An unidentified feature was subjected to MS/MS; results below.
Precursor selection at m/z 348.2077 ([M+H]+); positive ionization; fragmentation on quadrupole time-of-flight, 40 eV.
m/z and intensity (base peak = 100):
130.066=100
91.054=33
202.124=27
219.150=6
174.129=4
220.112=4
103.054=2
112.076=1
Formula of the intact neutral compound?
C22H25N3O
Annotated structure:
O=C(NCc1cc2ccccc2[nH]1)C1CCN(Cc2ccccc2)CC1
